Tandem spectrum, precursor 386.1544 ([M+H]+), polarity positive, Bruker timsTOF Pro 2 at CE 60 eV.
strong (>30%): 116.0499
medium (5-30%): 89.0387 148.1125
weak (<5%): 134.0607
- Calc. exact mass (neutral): 385.1460
- formula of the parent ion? C20H24N3O3S+
- Fragment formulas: 148.1125 C10H14N+, 116.0499 C8H6N+, 89.0387 C7H5+
- Which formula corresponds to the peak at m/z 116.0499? C8H6N+
- Which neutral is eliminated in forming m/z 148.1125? C10H10N2O3S
- What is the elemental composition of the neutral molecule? C20H23N3O3S
- Calc. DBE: 11
- Substructure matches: amide, nitrile, sulfonamide, benzene ring
- Deduced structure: CCN(C(=O)CN(C)S(=O)(=O)Cc1ccc(C#N)cc1)c1ccccc1C
